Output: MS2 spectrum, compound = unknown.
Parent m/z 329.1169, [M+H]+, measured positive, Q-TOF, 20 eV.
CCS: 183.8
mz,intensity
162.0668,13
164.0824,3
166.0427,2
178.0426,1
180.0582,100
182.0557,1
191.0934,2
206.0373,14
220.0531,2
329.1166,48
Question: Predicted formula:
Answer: C17H17ClN4O
Question: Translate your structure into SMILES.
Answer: Cn1cc(-c2cc(CN3CCc4c(Cl)cccc4C3)on2)cn1
Question: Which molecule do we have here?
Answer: 5-chloro-2-{[3-(1-methyl-1H-pyrazol-4-yl)-1,2-oxazol-5-yl]methyl}-1,2,3,4-tetrahydroisoquinoline
